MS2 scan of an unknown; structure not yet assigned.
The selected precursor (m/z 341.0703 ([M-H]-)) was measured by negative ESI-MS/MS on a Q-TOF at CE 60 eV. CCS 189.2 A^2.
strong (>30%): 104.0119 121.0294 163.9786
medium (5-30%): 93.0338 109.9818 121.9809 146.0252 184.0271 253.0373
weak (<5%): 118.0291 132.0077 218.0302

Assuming [M-H]-, subtracting the adduct gives 341.0703 + 1.0073 = 342.0776 Da for the neutral.
Elemental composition C16H14N4O3S (-3.2 ppm, RDBE 12), picked from 103 formulas within 10 ppm.
Diagnostic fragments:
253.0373 C12H5N4O3-, loss of C4H8S
146.0252 C8H4NO2-, loss of C8H9N3OS
121.9809 C4N3S-, loss of C12H13NO3
121.0294 C7H5O2-, loss of C9H8N4OS
93.0338 C6H5O-, loss of C10H8N4O2S
In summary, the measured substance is N#Cc1c(NC(=O)Cc2ccc3c(c2)OCCO3)nc2n1CCS2, of composition C16H14N4O3S.
